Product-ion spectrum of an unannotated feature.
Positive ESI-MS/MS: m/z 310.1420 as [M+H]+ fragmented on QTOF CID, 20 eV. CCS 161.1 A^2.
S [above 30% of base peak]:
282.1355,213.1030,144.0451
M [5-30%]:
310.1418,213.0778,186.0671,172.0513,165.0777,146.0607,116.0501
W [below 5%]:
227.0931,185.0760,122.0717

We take [M+H]+, so the intact neutral weighs 310.1420 - 1.0073 = 309.1347 Da.
Elemental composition C15H15N7O (+3.0 ppm, RDBE 12), picked from 34 formulas within 10 ppm.
Assigned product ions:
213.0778 C11H9N4O+, loss of C4H7N3
172.0513 C9H6N3O+, loss of C6H10N4
165.0777 C7H9N4O+, loss of C8H7N3
144.0451 C9H6NO+, loss of C6H10N6
116.0501 C8H6N+, loss of C7H10N6O
Annotation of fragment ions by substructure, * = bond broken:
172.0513 *C(=O)c1ccccc1-n1ccnn1
165.0777 *C(=O)N1CCC(n2cncn2)C1
The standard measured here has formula C15H15N7O and structure O=C(c1ccccc1-n1ccnn1)N1CCC(n2cncn2)C1.
